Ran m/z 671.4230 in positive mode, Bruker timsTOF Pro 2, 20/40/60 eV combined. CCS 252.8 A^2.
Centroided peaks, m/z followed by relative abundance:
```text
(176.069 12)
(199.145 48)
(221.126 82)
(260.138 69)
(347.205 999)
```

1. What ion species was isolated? [2M+Na]+
2. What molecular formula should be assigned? C16H28N4O3
3. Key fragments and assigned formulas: 347.205 C16H28N4NaO3+; 260.138 C12H19N3NaO2+; 221.126 C10H18N2NaO2+; 199.145 C10H19N2O2+
4. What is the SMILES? CC(C)Cc1noc(CN2CCCC(O)(CC(=O)N(C)C)C2)n1
